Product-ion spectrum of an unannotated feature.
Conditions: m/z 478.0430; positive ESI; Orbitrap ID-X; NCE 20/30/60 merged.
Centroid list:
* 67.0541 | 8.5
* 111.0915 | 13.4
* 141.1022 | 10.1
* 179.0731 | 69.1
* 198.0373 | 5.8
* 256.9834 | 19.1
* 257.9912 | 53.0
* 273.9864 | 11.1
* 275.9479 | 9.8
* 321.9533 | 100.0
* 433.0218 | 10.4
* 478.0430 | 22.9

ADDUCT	[M+H]+
FORMULA	C20H20BrN3O4S
SMILES	NC(=O)C1CCN(C(=O)CN2c3ccc(Br)cc3-c3ccccc3S2(=O)=O)CC1
NAME	1-[(9-BROMO-5,5-DIOXIDO-6H-DIBENZO[C,E][1,2]THIAZIN-6-YL)ACETYL]-4-PIPERIDINECARBOXAMIDE
